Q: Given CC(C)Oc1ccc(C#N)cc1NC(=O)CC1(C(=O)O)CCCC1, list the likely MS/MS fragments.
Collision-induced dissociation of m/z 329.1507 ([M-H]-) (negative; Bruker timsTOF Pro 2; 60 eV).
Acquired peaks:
(159.020,4) "C8H3N2O2-",
(143.025,2) "C8H3N2O-",
(133.041,67) "C7H5N2O-",
(132.033,100) "C7H4N2O-",
(116.014,3) "C7H2NO-",
(109.065,3) "C7H9O-",
(105.021,8)
CCS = 178.9
